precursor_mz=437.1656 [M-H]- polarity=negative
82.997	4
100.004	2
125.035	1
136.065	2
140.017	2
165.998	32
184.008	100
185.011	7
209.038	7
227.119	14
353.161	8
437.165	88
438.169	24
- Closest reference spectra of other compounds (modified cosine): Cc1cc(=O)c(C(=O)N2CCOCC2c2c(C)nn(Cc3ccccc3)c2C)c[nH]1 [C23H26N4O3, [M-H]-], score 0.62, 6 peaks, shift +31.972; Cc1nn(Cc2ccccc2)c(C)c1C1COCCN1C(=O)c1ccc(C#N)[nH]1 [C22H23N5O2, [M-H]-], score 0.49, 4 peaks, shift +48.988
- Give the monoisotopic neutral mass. 438.1726
- Formula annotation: C23H26N4O3S
- Can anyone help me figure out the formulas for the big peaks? 353.161 C19H21N4O3-; 227.119 C14H15N2O-; 209.038 C9H9N2O2S-; 165.998 C7H4NO2S-; 82.997 C4H3S-
- Annotation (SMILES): Cc1nn(Cc2ccccc2)c(C)c1C1COCCN1C(=O)CNC(=O)c1cccs1
- Instrument: Bruker timsTOF Pro 2
- CE: 20 eV
- Collision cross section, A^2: 203.7
